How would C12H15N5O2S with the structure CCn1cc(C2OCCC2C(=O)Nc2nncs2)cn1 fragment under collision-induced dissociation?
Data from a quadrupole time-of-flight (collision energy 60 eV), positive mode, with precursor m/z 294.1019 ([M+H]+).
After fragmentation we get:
69.0085; I=28 / 77.0388; I=9 / 81.0448; I=33 (C4H5N2+) / 85.9696; I=33 / 92.0502; I=24 (C6H6N+) / 94.0656; I=17 (C6H8N+) / 95.0231; I=9 (C4H3N2O+) / 102.0130; I=15 (C2H4N3S+) / 109.0771; I=14 (C6H9N2+) / 119.0606; I=10 (C7H7N2+) / 121.0789; I=7 / 127.9919; I=100 (C3H2N3OS+)
Ion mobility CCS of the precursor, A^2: 170.0
